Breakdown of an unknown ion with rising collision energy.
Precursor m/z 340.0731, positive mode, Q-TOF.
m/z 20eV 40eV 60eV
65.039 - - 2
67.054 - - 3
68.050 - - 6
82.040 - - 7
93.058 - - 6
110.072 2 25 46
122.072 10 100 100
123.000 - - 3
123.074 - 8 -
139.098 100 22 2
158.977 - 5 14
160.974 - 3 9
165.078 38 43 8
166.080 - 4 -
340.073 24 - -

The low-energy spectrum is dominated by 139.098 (C6H11N4+), the high-energy spectrum by 122.072 (C6H8N3+).
Question: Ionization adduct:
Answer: [M+H]+
Question: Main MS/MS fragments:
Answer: 165.078 C7H9N4O+; 158.977 C7H5Cl2+; 139.098 C6H11N4+; 122.072 C6H8N3+; 110.072 C5H8N3+
Question: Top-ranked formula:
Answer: C14H15Cl2N5O
Question: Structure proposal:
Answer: c1cc(Cl)cc(Cl)c1CNC(=O)NCc1nnc2n1CCC2
